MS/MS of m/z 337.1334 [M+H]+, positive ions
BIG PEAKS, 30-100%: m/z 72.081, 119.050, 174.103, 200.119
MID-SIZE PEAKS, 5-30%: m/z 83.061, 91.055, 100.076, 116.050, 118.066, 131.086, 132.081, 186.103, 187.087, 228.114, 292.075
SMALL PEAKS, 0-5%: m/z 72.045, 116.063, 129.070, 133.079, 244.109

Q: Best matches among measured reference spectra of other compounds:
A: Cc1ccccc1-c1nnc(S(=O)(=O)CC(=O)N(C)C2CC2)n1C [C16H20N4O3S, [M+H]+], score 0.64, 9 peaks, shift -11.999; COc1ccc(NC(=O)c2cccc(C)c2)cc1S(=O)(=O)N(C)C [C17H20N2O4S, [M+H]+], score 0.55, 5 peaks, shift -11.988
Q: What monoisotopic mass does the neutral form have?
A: 336.1256
Q: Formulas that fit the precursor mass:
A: C15H20N4O3S (+1.5 ppm), C13H22FN2O5P (+3.2 ppm), C12H24ClF3N2OS (+3.4 ppm), C12H21F5N2OS (-10.0 ppm); 66 CHNOPSFCl formulas within 10 ppm
Q: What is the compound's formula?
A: C15H20N4O3S
Q: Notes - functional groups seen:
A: amide, sulfone, benzene ring
Q: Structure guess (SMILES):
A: Cc1ccccc1-c1nnc(S(=O)(=O)C(C)C(=O)N(C)C)n1C
Q: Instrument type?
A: Bruker timsTOF Pro 2
Q: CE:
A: 40 eV
Q: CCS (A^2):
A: 175.7
